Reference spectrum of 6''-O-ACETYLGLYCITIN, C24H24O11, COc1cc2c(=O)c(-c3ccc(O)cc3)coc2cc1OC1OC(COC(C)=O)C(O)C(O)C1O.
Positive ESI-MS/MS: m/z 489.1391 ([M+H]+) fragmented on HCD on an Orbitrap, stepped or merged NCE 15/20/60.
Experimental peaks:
197.060 3;
225.055 5 = C14H9O3+;
229.086 6;
242.057 3 = C14H10O4+;
270.052 21 = C15H10O5+;
285.076 100 = C16H13O5+
